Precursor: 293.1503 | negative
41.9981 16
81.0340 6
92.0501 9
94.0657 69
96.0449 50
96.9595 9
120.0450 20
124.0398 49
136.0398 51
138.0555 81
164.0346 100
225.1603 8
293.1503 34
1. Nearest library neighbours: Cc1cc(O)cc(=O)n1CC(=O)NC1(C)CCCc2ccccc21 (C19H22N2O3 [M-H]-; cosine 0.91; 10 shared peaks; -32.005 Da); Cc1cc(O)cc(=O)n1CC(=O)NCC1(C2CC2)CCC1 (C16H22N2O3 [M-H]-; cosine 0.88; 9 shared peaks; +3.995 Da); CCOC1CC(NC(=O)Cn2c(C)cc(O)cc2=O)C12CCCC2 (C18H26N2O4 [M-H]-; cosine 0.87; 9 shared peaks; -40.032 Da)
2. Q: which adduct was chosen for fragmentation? [M-H]-
3. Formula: C15H22N2O4
4. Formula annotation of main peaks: 164.0346 C8H6NO3-, 138.0555 C7H8NO2-, 136.0398 C7H6NO2-, 124.0398 C6H6NO2-, 120.0450 C7H6NO-, 96.0449 C5H6NO-, 94.0657 C6H8N-, 41.9981 CNO-
5. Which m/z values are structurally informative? 41.9981 = cyanate
6. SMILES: CCC1(NC(=O)Cn2c(C)cc(O)cc2=O)CCOCC1
7. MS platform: Orbitrap ID-X
8. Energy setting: 45% (normalized)
